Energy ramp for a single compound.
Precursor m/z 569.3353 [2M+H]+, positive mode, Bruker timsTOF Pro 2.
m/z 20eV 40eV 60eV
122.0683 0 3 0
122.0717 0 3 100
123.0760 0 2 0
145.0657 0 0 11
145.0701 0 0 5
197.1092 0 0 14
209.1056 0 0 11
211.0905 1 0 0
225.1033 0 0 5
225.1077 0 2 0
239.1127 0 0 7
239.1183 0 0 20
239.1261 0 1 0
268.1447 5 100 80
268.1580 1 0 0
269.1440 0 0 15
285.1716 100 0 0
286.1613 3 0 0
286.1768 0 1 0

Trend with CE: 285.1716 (C16H21N4O+) dominant early, 122.0717 (C6H8N3+) dominant late.
Question: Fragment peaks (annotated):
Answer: 285.1716 C16H21N4O+, 268.1447 C16H18N3O+, 239.1183 C15H15N2O+, 197.1092 C13H13N2+, 145.0657 C10H9O+, 122.0717 C6H8N3+
Question: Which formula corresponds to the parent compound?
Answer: C16H20N4O
Question: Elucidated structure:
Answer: C1Cc2[nH]ncc2CN1C(=O)CCc1cccc(CN)c1
